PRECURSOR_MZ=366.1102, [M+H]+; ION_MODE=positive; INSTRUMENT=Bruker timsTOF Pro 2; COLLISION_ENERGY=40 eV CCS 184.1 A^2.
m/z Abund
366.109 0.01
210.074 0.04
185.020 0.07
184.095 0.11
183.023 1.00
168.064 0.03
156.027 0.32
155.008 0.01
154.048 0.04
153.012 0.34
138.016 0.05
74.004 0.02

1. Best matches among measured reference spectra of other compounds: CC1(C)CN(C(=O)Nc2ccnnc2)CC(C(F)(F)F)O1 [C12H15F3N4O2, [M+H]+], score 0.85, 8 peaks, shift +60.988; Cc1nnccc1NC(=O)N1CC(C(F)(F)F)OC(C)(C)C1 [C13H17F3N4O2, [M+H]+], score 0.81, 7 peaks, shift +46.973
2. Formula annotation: C14H18F3N3O3S
3. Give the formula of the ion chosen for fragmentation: C14H19F3N3O3S+
4. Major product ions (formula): 184.095 C7H13F3NO+, 153.012 C6H5N2OS+, 138.016 C4H3F3NO+
5. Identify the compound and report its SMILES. CC1(C)CN(C(=O)Nc2nc3c(s2)COCC3)CC(C(F)(F)F)O1
